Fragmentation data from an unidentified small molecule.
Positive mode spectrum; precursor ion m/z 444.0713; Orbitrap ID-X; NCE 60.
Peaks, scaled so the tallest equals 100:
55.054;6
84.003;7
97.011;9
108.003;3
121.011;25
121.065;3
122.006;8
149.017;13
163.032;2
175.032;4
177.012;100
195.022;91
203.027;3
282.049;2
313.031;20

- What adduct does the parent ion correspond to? [M+H]+
- MONOISOTOPIC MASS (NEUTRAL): 443.0643
- Which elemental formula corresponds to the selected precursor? C17H22N3O5S3+
- Main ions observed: 203.027 C10H7N2OS+, 195.022 C8H7N2O2S+, 177.012 C8H5N2OS+, 175.032 C9H7N2S+, 149.017 C7H5N2S+, 84.003 C4H4S+, 55.054 C4H7+
- How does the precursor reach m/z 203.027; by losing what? C7H15NO4S2
- What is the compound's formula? C17H21N3O5S3
- Sum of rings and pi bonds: 9
- Connectivity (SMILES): CN(C(=O)c1cc(-c2cccs2)n(C2CCS(=O)(=O)C2)n1)C1CCS(=O)(=O)C1
